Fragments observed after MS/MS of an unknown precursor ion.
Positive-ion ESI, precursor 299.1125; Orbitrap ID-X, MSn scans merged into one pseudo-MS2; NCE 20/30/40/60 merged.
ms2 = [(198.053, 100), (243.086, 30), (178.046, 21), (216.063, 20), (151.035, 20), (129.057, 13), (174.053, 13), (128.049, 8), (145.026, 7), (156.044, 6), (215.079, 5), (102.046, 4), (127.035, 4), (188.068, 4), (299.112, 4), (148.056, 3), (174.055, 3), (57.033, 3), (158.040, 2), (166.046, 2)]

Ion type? [M+H]+. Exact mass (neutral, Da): 298.1041. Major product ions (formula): 243.086 C10H10F3N4+; 145.026 C7H4F3+; 127.035 C7H5F2+. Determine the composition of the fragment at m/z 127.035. C7H5F2+. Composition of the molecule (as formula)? C13H13F3N4O. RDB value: 8. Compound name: N-({1-[3-(trifluoromethyl)phenyl]-1H-1,2,3-triazol-4-yl}methyl)propanamide. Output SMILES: c1(-n2cc(CNC(=O)CC)nn2)cccc(C(F)(F)F)c1.
